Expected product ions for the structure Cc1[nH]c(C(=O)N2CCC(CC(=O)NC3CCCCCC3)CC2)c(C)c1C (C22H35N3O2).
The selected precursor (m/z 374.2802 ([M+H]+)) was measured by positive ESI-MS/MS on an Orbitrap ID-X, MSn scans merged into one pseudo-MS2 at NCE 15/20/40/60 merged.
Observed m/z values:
moz = [55.054, 82.065, 83.049, 97.101, 114.127, 125.107, 126.091, 136.075, 221.201, 222.185, 239.212, 374.280]
height = [0.23, 0.75, 0.11, 0.03, 0.05, 0.06, 0.93, 0.12, 0.07, 0.03, 1.00, 0.09]
